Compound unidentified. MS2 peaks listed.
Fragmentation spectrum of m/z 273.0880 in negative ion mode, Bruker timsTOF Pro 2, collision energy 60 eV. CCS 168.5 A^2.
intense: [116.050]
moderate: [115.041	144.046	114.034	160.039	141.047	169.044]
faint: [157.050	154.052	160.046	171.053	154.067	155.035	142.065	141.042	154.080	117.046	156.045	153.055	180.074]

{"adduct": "[M-H]-", "neutral_mass": "274.0954", "formula": "C14H14N2O4", "name": "4-(1H-indole-5-carbonyl)morpholine-3-carboxylic acid", "smiles": "O=C(O)C1COCCN1C(=O)c1ccc2[nH]ccc2c1"}
